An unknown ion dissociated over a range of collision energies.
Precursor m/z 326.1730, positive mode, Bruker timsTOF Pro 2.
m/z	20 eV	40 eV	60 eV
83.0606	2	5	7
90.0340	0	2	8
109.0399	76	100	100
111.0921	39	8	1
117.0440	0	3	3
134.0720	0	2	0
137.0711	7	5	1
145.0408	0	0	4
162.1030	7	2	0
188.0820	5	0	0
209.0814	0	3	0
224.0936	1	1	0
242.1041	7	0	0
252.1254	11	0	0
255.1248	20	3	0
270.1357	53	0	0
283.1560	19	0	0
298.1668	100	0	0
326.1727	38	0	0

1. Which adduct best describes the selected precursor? [M+H]+
2. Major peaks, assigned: 111.0921 C6H11N2+, 109.0399 C5H5N2O+
3. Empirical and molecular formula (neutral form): C16H19N7O
4. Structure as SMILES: CCn1nc(C)cc1C(=O)Nc1cccc(-c2nnnn2CC)c1
